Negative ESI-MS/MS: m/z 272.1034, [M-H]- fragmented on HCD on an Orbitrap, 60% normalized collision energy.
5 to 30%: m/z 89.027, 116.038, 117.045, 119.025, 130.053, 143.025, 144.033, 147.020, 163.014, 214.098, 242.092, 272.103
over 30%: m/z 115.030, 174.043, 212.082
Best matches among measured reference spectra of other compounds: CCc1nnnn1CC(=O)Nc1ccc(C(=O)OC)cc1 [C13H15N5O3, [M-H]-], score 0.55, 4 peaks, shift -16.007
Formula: C14H15N3O3
Key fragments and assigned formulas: 214.098 C12H12N3O-; 212.082 C12H10N3O-; 174.043 C9H6N2O2-; 144.033 C8H4N2O-; 130.053 C8H6N2-; 117.045 C7H5N2-; 116.038 C7H4N2-; 115.030 C7H3N2-
Proposed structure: COC(=O)c1n[nH]c2ccc(C(=O)N3CCCC3)cc12
